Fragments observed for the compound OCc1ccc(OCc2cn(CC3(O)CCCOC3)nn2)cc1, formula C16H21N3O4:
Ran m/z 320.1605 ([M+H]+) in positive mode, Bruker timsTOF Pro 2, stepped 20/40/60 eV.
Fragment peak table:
320.1609 Th, 0.545; 302.1502 Th, 0.154; 214.1186 Th, 0.262; 107.0503 Th, 0.265; 101.0605 Th, 1.000; 97.0658 Th, 0.251; 84.0449 Th, 0.160; 68.0500 Th, 0.532
Ion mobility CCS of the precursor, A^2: 177.9
